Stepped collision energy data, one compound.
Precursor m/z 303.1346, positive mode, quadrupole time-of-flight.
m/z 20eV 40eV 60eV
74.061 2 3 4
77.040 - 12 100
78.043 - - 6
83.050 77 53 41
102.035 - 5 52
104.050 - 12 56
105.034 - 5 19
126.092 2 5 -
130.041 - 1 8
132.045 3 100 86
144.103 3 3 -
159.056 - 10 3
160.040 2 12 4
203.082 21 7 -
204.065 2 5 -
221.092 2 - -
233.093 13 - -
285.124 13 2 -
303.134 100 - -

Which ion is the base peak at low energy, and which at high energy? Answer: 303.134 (C16H19N2O4+) and 77.040 (C6H5+), respectively.
Question: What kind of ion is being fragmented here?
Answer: [M+H]+
Question: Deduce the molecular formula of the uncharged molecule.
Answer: C16H18N2O4
Question: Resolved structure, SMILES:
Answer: O=C(Cc1noc2ccccc12)N1CCOC2(CCOC2)C1
Question: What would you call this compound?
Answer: 2-(1,2-benzoxazol-3-yl)-1-{2,6-dioxa-9-azaspiro[4.5]decan-9-yl}ethan-1-one
